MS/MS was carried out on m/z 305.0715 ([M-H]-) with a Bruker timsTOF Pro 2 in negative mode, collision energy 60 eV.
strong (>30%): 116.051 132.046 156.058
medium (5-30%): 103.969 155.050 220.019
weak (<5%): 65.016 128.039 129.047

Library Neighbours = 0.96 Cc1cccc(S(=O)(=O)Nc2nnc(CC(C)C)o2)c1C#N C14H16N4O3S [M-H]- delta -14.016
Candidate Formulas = C13H14N4O3S (+0.4 ppm), C9H17ClF2N2O5 (-2.1 ppm), C8H21Cl2N4O2P (+2.8 ppm), C8H9F3N8O2 (-4.2 ppm); 66 CHNOPSFCl formulas within 10 ppm
Formula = C13H14N4O3S
Fragments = 220.019 C9H6N3O2S-; 116.051 C8H6N-
Groups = nitrile; sulfonamide; benzene ring
Smiles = CCCc1nnc(NS(=O)(=O)c2cccc(C)c2C#N)o1
